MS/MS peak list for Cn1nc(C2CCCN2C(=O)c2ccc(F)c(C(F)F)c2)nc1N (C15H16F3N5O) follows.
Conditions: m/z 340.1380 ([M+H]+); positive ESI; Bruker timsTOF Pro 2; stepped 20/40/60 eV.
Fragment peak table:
1) (78.0343,5)
2) (95.0609,10)
3) (111.0669,7)
4) (136.0744,3)
5) (139.0982,6)
6) (145.0263,31)
7) (149.0826,4)
8) (151.0982,46)
9) (173.0217,48)
10) (300.1261,6)
11) (320.1321,6)
12) (340.1394,100)
